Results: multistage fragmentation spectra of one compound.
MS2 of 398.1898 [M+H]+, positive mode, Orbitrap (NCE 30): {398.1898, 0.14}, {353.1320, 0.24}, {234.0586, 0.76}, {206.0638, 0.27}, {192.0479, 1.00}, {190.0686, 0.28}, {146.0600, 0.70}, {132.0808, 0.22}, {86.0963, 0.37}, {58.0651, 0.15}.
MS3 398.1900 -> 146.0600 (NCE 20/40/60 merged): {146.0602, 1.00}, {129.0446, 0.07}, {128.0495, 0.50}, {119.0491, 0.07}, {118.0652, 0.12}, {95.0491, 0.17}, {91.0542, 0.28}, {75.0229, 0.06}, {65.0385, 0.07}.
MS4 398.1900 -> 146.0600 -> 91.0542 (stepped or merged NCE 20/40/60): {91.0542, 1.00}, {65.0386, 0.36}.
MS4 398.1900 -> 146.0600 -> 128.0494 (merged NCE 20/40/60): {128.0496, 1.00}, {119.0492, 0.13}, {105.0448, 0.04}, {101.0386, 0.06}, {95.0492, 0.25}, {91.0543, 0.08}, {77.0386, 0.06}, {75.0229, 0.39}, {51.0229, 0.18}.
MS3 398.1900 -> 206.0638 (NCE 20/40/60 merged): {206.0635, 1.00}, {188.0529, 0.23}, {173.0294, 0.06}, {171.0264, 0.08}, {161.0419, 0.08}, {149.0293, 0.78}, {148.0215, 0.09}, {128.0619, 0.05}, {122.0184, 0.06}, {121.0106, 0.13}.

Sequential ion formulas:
C22H28N3O2S+ -(C13H20N2OS)-> C9H8NO+ -(C2HNO)-> C7H7+
C22H28N3O2S+ -(C13H20N2OS)-> C9H8NO+ -(H2O)-> C9H6N+
C22H28N3O2S+ -(C11H16N2O)-> C11H12NOS+
{"formula": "C22H27N3O2S", "smiles": "C(Sc1ccccc1C(=O)NCC(C)NCC)C(=O)N1CCc2ccccc21"}
